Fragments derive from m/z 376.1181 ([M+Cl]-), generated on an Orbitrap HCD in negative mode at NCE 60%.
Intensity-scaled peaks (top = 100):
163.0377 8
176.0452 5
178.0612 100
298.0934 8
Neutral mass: 341.1488
Peak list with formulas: 298.0934 C14H12N5O3-
How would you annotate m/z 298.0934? C14H12N5O3-
Name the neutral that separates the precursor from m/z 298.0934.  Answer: C3H7Cl
Identify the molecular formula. C17H19N5O3
Compound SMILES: c1cncc(NC(=O)c2cc3c(=O)n(C)c(=O)n(C)c3n2CCC)c1
